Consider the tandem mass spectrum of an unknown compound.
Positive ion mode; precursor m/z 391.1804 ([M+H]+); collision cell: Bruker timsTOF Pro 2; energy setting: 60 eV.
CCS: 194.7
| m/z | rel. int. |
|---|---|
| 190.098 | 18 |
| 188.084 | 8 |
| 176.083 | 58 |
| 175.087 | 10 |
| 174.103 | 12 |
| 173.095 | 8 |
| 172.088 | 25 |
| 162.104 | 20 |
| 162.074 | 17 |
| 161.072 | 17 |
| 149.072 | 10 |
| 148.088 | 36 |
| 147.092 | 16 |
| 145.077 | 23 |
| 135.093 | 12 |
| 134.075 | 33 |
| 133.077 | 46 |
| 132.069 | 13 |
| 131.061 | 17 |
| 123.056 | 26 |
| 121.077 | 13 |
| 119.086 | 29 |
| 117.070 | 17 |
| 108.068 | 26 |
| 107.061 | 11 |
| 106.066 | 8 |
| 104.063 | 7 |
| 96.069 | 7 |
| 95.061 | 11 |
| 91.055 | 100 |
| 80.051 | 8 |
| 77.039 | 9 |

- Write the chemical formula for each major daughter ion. 176.083 C9H10N3O+; 172.088 C10H10N3+; 148.088 C8H10N3+; 133.077 C8H9N2+; 123.056 C6H7N2O+; 119.086 C9H11+; 108.068 C6H8N2+; 91.055 C7H7+
- Composition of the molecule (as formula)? C19H26N4O3S
- Total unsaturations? 9
- What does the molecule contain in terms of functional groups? amide; sulfonamide; benzene ring; piperidine; pyrazole
- Annotated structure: CC(C)c1cccc(S(=O)(=O)N2CCCC(c3nn(C)cc3C(N)=O)C2)c1
